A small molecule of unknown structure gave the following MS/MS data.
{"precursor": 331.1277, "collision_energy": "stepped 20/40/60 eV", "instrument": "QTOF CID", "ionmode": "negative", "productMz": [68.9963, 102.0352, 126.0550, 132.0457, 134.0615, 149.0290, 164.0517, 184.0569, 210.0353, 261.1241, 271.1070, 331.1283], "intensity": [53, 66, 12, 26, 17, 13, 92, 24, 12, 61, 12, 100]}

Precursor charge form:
[M-H]-
Provide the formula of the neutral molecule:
C15H19F3N2O3
Functional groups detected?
methoxy; urea; benzene ring; trifluoromethyl
Predicted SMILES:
COc1ccc(C(NC(=O)NCC2CCCO2)C(F)(F)F)cc1
